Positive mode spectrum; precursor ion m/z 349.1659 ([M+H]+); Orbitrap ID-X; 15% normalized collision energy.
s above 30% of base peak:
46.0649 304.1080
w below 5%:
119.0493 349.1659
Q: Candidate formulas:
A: C20H20N4O2 (0.0 ppm), C17H24ClF3N2 (+1.8 ppm), C17H21FN4O3 (-3.3 ppm), C9H22F2N6O6 (+5.0 ppm); 31 CHNOPSFCl formulas within 5 ppm
Q: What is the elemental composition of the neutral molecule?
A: C20H20N4O2
Q: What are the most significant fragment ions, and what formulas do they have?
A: 304.1080 C18H14N3O2+, 46.0649 C2H8N+
Q: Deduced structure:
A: Cc1ccc(C(=O)Nc2c(C(=O)N(C)C)cnn2-c2ccccc2)cc1
